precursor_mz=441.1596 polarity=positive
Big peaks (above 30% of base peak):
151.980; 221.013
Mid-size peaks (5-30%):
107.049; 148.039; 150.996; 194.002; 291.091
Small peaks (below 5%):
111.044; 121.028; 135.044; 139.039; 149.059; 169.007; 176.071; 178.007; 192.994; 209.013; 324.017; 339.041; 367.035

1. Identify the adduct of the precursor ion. [M+H]+
2. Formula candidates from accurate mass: C22H24N4O4S (+1.1 ppm), C17H31Cl2N4O3P (+2.8 ppm), C19H22F2N4O6 (+3.6 ppm); 124 CHNOPSFCl formulas within 5 ppm
3. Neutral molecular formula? C22H24N4O4S
4. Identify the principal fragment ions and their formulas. 291.091 C13H15N4O2S+; 221.013 C8H5N4O2S+; 107.049 C7H7O+
5. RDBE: 13
6. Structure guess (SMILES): c1(OCC)ccc(C(=O)Cn2nc3n(CCC(C)C)c(=O)c4sccc4n3c2=O)cc1
7. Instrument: Orbitrap ID-X
8. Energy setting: NCE 60%
